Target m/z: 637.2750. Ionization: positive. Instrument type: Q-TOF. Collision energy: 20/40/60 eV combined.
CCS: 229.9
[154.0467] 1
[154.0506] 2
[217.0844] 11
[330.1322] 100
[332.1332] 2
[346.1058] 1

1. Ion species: [2M+Na]+
2. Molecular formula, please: C16H21NO5
3. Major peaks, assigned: 330.1322 C16H21NNaO5+
4. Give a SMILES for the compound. CCOc1ccc(CCC(=O)N2CCOCC2C(=O)O)cc1
